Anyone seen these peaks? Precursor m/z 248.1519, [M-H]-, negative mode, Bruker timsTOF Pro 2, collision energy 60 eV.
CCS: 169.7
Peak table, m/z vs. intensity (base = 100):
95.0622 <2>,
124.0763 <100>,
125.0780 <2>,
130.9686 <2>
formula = C12H19N5O
fragments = 124.0763 C7H10NO-
smiles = CCCC(NC(=O)C1C2CCCC21)c1nnn[nH]1
name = N-[1-(1H-1,2,3,4-tetrazol-5-yl)butyl]bicyclo[3.1.0]hexane-6-carboxamide
